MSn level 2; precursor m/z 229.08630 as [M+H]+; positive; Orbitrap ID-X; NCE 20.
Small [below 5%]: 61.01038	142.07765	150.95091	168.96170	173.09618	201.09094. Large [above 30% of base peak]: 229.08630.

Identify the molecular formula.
C14H12O3
Proper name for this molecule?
trioxsalen
What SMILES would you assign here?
Cc1cc2cc3c(C)cc(=O)oc3c(C)c2o1
Known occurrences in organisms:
Apium graveolens
